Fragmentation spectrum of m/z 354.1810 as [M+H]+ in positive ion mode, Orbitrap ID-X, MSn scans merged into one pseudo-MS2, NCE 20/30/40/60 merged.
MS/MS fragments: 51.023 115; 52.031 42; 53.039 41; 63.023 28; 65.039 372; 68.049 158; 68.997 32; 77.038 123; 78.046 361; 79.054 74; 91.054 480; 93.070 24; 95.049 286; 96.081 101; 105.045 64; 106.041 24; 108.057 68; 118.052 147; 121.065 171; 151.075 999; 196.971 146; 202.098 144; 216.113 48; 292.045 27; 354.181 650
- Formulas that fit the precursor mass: C20H23N3O3 (-0.6 ppm), C8H23F4N9S (+1.1 ppm), C16H27F3NO2P (+1.6 ppm); 21 CHNOPSFCl formulas within 5 ppm
- What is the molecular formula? C20H23N3O3
- What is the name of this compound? 2-{4-[(3,5-dimethoxyphenyl)methyl]piperazin-1-yl}-1,3-benzoxazole
- Annotation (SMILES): COc1cc(CN2CCN(c3nc4ccccc4o3)CC2)cc(OC)c1
